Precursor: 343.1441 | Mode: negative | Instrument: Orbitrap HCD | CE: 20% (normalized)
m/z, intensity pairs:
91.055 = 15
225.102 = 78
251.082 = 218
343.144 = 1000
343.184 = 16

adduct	[M-H]-
formula	C22H20N2O2
fragments	251.082 C15H11N2O2-; 225.102 C14H13N2O-
neutral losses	C7H8 (toluene) to 251.082
smiles	Cc1ccccc1C(=O)Nc1cccc(NC(=O)Cc2ccccc2)c1
